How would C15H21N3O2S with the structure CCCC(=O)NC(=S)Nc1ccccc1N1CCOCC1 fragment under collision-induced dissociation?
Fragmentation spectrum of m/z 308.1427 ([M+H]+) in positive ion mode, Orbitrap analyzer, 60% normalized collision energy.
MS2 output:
45.0334, 4
58.9949, 4
88.0755, 2
117.0571, 7
118.0649, 2
119.0602, 43
131.0603, 7
132.0680, 3
133.0759, 3
143.0603, 6
144.0681, 11
145.0759, 3
149.0167, 21
150.0247, 2
151.0322, 5
158.0836, 3
177.0481, 100
188.0944, 6
221.0745, 8
